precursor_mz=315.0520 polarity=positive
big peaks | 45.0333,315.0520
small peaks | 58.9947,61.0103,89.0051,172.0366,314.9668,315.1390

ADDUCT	[M+H]+
CANDIDATE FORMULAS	C12H9F3N4OS (-0.6 ppm), C15H11N2O4P (-2.9 ppm), C10H16Cl2N2O5 (+3.5 ppm), C17H14O2S2 (+3.8 ppm), C9H10N6O5S (+4.4 ppm); 42 CHNOPSFCl formulas within 5 ppm
FORMULA	C12H9F3N4OS
RDBE	9
SMILES	COCc1nn2c(-c3ccc(C(F)(F)F)cc3)nnc2s1
NAME	methyl {3-[4-(trifluoromethyl)phenyl][1,2,4]triazolo[3,4-b][1,3,4]thiadiazol-6-yl}methyl ether
INSTRUMENT	Orbitrap ID-X
COLLISION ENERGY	NCE 20/45/60 merged
